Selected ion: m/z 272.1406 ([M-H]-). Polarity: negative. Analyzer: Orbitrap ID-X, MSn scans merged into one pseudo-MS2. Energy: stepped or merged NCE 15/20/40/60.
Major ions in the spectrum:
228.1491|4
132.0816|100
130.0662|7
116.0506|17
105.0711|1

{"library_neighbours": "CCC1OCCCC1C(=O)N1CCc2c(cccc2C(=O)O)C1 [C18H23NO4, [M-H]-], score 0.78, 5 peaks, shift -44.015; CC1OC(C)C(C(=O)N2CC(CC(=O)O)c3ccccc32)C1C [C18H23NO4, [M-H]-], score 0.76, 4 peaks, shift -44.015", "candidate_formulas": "C15H19N3O2 (+0.5 ppm), C8H19N9S (-2.0 ppm), C12H20FN3O3 (-3.6 ppm), C10H20ClN7 (+3.7 ppm); 7 CHNOPSFCl formulas within 5 ppm", "formula": "C15H19N3O2", "fragments": "132.0816 C9H10N-; 130.0662 C9H8N-; 116.0506 C8H6N-", "groups": "carboxylic acid; tertiary amine; benzene ring; pyrazole", "smiles": "Cc1ccccc1C(C(=O)O)N(C)Cc1cnn(C)c1"}
